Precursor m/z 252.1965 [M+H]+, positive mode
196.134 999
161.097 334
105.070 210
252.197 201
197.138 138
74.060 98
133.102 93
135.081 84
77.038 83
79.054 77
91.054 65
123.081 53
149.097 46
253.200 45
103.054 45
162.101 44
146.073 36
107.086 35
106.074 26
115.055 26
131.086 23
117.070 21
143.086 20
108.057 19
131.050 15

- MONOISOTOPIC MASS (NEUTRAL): 251.1885
- Formula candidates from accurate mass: C8H25N7S (0.0 ppm), C12H26FNO3 (-1.8 ppm), C15H25NO2 (+2.8 ppm), C10H26ClN5 (+6.2 ppm), C8H22FN7O (+8.9 ppm)
- Which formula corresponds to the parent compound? C15H25NO2
- Please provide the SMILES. Cc1ccc(OCC(O)CNC(C)(C)C)cc1C
- Title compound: 1-(tert-butylamino)-3-(3,4-dimethylphenoxy)propan-2-ol
- Instrument: Bruker timsTOF Pro 2
- Which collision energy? stepped 20/40/60 eV
- Collision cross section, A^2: 165.2
